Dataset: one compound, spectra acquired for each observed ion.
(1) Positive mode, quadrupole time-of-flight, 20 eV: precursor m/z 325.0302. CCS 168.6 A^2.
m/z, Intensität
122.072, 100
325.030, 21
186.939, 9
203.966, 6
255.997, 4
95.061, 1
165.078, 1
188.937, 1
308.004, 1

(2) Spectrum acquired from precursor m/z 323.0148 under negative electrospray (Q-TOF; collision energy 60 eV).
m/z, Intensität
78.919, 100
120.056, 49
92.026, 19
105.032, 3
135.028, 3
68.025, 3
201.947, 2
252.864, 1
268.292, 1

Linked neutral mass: 324.0229 from 325.0302 as [M+H]+; 324.0221 from 323.0148 as [M-H]-
Anyone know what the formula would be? C12H13BrN4O2. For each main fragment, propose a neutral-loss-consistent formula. from the [M+H]+ precursor, 255.997 C10H11BrNO2+; 203.966 C6H7BrNO2+; 186.939 C6H4BrO2+; 122.072 C6H8N3+. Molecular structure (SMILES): C(=O)(NC1(c2nnc[nH]2)CCC1)c1oc(Br)cc1C.
